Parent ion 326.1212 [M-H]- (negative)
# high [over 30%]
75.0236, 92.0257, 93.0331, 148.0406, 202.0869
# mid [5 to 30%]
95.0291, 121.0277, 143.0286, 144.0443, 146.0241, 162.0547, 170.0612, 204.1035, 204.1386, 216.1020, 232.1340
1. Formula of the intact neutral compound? C16H19F2NO4
2. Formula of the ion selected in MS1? C16H18F2NO4-
3. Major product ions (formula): 202.0869 C12H12NO2-; 148.0406 C8H6NO2-; 75.0236 C6H3-
4. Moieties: carboxylic acid; amide; benzene ring; piperidine
5. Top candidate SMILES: C(=O)(c1cccc(OC(F)F)c1)N1CCCCC1CCC(=O)O
6. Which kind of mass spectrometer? Bruker timsTOF Pro 2
7. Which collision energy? 60 eV
8. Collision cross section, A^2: 170.2
